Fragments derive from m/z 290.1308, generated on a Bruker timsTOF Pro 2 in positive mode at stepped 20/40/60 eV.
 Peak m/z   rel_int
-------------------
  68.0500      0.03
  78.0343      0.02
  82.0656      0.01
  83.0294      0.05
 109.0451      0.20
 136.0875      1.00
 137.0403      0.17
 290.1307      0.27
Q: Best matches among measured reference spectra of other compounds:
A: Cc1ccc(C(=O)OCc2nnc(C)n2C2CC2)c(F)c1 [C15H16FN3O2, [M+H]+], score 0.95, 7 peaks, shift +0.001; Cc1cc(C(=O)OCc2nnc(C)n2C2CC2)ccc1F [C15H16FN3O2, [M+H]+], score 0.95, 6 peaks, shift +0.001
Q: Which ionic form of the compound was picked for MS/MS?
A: [M+H]+
Q: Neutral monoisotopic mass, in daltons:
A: 289.1227
Q: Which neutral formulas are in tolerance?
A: C17H20ClNO (+0.6 ppm), C13H21FNO3P (-2.7 ppm), C15H16FN3O2 (+3.0 ppm), C14H21ClFNO2 (-3.3 ppm); 25 CHNOPSFCl formulas within 10 ppm
Q: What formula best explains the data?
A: C15H16FN3O2
Q: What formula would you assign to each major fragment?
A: 137.0403 C8H6FO+, 109.0451 C7H6F+
Q: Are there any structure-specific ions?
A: 109.0451 = fluorobenzyl
Q: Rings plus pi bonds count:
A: 9
Q: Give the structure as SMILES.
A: C1(n2c(C)nnc2COC(=O)c2cc(C)cc(F)c2)CC1
